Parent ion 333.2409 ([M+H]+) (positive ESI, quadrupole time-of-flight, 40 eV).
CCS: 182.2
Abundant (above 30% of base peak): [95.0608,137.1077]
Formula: C17H28N6O
Fragments: 137.1077 C8H13N2+, 95.0608 C5H7N2+
Groups: alcohol, tertiary amine, piperidine, pyrazole
Smiles: n1(C(C)C)cc(CN2CCCC(O)(Cc3nncn3C)C2)c(C)n1
Name: 1-{[3-methyl-1-(propan-2-yl)-1H-pyrazol-4-yl]methyl}-3-[(4-methyl-4H-1,2,4-triazol-3-yl)methyl]piperidin-3-ol
